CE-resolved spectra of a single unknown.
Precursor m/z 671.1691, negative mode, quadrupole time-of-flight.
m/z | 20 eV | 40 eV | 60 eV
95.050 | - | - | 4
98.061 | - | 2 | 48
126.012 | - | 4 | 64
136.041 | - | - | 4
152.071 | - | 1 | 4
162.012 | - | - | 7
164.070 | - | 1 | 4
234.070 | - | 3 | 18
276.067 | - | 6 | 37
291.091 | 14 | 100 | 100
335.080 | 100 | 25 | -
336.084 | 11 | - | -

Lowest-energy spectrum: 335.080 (C16H16ClN2O4-) on top. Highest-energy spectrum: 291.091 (C15H16ClN2O2-) on top.
adduct	[2M-H]-
fragments	335.080 C16H16ClN2O4-, 291.091 C15H16ClN2O2-, 126.012 C6H5ClN-, 98.061 C5H8NO-
formula	C16H17ClN2O4
smiles	c1cccc(N2CCC(N(C)C(=O)C3(C(=O)O)CC3)C2=O)c1Cl
